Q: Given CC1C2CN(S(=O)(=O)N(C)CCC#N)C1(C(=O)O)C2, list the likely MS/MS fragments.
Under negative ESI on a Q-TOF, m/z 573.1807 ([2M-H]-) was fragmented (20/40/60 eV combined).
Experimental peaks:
[93.997,4] = CH4NO2S-;[109.008,4] = CH5N2O2S-;[109.991,2];[140.071,9] = C7H10NO2-;[147.023,4] = C4H7N2O2S-;[189.070,13] = C7H13N2O2S-;[233.060,48] = C8H13N2O4S-;[286.087,100] = C11H16N3O4S-
CCS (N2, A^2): 224.9
